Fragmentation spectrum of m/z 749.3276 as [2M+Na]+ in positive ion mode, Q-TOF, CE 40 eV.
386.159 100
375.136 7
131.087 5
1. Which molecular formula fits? C20H21N5O2
2. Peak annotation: 386.159 C20H21N5NaO2+
3. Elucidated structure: CCc1cccc(C(=O)N2CCOCC2c2ncnn2-c2ccccc2)n1
